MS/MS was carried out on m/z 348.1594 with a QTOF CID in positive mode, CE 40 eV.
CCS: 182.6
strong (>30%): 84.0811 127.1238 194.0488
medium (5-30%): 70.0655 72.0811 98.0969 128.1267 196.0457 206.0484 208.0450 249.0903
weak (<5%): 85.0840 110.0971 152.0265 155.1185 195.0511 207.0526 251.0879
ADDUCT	[M+H]+
NEUTRAL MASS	347.1513
PRECURSOR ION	C17H23ClN5O+
FRAGMENTS	206.0484 C10H9ClN3+, 194.0488 C9H9ClN3+, 127.1238 C7H15N2+, 84.0811 C5H10N+, 72.0811 C4H10N+
FORMULA	C17H22ClN5O
RDBE	9
GROUPS	lactam; tertiary amine; benzene ring; aryl chloride
SMILES	n1nc(CN2CCCNC(=O)C2CC)n(C)c1-c1ccc(Cl)cc1
NAME	(3R)-4-{[5-(4-chlorophenyl)-4-methyl-4H-1,2,4-triazol-3-yl]methyl}-3-ethyl-1,4-diazepan-2-one
